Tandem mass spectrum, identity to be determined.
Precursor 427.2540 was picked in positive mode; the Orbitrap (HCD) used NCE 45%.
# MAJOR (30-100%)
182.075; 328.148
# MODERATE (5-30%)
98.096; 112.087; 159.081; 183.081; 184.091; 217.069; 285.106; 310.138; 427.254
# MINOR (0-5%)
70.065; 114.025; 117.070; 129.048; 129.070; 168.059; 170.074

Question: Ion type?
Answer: [M+H]+
Question: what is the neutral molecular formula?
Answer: C24H34N4OS
Question: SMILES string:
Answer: CC1CCN(Cc2csc(N3CCN(C(=O)CCCc4ccccc4)CC3)n2)CC1
Question: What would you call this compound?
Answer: 1-(4-{4-[(4-METHYLPIPERIDIN-1-YL)METHYL]-1,3-THIAZOL-2-YL}PIPERAZIN-1-YL)-4-PHENYLBUTAN-1-ONE
